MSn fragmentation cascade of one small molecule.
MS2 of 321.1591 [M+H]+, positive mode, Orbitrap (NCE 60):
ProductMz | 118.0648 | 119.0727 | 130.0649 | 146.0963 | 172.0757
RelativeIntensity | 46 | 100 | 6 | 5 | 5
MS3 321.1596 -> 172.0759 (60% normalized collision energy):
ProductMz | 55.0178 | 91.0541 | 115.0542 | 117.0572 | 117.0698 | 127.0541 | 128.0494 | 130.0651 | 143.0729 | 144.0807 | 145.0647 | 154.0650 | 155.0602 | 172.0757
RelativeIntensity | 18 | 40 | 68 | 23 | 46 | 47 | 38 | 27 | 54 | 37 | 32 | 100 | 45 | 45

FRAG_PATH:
C20H21N2O2+ -(C9H11NO)-> C11H10NO+
- Which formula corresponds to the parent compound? C20H20N2O2
- Proposed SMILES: CCc1ccccc1N1C(=O)CC(N2CCc3ccccc32)C1=O
